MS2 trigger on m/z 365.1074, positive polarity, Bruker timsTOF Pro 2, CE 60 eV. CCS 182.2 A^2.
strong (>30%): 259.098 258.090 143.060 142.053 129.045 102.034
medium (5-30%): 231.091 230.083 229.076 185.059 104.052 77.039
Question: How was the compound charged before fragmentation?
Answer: [M+H]+
Question: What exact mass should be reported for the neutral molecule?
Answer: 364.0994
Question: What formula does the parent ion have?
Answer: C19H17N4O2S+
Question: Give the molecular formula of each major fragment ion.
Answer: 259.098 C16H11N4+, 77.039 C6H5+
Question: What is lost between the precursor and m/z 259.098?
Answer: C3H6O2S
Question: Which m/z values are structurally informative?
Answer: 77.039 = phenyl
Question: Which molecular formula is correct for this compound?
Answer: C19H16N4O2S
Question: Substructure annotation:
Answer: alcohol; thioether; benzene ring; pyrimidine
Question: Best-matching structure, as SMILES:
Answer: O=c1nc2c3ccccc3nc(CSCCO)n2nc1-c1ccccc1
